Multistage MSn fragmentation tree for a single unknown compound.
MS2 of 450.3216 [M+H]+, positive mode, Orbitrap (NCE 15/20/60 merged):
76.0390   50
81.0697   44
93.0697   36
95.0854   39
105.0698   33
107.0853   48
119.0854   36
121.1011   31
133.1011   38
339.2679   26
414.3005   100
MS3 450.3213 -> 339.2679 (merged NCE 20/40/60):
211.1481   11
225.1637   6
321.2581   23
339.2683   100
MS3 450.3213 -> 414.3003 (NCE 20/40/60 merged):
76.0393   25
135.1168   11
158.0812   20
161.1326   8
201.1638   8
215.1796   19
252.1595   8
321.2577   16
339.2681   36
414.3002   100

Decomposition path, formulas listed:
C26H44NO5+ -(C2H9NO4)-> C24H35O+
C26H44NO5+ -(H4O2)-> C26H40NO3+
formula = C26H43NO5
class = Steroids and steroid derivatives / Bile acids, alcohols and derivatives
name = Glycodeoxycholic acid
smiles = CC(CCC(=O)NCC(=O)O)C1CCC2C3CCC4CC(O)CCC4(C)C3CC(O)C12C
reported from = Streptomyces nigra, Caenorhabditis elegans
